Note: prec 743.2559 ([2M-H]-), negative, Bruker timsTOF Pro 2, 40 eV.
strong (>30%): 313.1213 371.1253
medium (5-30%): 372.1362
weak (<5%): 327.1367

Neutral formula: C19H20N2O6. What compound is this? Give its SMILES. O=C(O)COc1cccc(C(=O)NC2CCN(C(=O)c3ccoc3)CC2)c1. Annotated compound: 2-(3-{[1-(furan-3-carbonyl)piperidin-4-yl]carbamoyl}phenoxy)acetic acid.
